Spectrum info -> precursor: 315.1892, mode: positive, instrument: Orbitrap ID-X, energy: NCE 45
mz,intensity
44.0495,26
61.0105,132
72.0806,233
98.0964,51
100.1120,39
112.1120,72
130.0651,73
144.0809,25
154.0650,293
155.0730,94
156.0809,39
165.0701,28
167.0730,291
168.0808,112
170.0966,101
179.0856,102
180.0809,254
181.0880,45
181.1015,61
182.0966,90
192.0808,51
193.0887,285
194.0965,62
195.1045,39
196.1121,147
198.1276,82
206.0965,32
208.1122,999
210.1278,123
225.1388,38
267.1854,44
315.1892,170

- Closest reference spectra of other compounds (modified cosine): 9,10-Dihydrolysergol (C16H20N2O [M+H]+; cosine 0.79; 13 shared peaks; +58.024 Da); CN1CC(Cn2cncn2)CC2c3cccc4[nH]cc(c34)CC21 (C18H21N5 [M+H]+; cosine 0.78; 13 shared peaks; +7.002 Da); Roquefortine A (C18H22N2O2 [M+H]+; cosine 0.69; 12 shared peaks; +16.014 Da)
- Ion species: [M+H]+
- Which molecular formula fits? C19H26N2S
- Compute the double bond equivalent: 8
- Which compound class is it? Quinolines and derivatives / Indoloquinolines
- Proper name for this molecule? pergolide
- Write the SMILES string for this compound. CCCN1CC(CSC)CC2c3cccc4[nH]cc(c34)CC21
